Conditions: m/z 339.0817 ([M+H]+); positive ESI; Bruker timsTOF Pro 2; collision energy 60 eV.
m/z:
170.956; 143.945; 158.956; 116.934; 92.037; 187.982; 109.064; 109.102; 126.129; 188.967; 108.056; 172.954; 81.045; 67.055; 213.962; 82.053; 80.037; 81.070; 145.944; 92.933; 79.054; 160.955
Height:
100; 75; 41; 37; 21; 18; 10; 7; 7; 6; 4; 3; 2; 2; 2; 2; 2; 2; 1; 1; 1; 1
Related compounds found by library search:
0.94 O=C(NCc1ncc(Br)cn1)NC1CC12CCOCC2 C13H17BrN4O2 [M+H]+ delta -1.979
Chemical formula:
C14H19BrN4O
Inferred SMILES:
O=C(NCc1ncc(Br)cn1)NC1CC12CCCCC2
Compound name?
1-[(5-bromopyrimidin-2-yl)methyl]-3-{spiro[2.5]octan-1-yl}urea
